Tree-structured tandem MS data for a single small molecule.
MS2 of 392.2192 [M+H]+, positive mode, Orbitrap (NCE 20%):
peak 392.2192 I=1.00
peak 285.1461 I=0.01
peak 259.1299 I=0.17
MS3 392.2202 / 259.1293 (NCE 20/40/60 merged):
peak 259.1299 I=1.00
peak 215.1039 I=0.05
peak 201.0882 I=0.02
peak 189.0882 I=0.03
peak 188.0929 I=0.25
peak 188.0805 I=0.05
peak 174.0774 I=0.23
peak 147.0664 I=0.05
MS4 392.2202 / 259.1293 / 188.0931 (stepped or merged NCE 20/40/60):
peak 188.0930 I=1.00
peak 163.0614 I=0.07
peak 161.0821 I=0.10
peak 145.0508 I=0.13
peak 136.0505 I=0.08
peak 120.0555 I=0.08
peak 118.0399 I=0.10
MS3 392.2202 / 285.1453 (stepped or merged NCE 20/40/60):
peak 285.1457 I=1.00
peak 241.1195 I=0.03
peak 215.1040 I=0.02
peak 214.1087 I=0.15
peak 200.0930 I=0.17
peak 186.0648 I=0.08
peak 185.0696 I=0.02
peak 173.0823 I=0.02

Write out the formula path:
C21H26N7O+, minus C9H11N gives C12H15N6O+, minus C3H5NO gives C9H10N5+
C21H26N7O+, minus C7H9N gives C14H17N6O+
Identify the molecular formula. C21H25N7O. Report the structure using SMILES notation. c1ccc(CN2CCN(c3nc(N4CCOCC4)c4nccnc4n3)CC2)cc1. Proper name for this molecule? 2-(4-benzylpiperazin-1-yl)-4-(morpholin-4-yl)pteridine.
